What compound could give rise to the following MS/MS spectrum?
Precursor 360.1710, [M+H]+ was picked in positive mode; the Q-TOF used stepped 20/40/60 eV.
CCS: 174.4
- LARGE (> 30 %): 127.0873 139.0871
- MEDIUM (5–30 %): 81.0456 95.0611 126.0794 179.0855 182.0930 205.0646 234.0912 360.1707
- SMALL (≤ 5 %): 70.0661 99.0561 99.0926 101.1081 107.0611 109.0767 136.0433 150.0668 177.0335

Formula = C14H25N5O4S
Smiles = O(C)CCn1cc(CNC(=O)N2CCCN(S(C)(=O)=O)CC2)cn1
